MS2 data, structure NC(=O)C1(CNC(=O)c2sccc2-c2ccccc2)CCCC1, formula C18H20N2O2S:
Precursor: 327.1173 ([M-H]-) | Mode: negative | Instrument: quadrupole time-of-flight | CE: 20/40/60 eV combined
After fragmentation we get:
+++ (>30%): 159.0276 [C10H7S-] 167.0824 [C8H11N2O2-] 133.0123
++ (5-30%): 327.1181 [C18H19N2O2S-]
CCS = 179.7
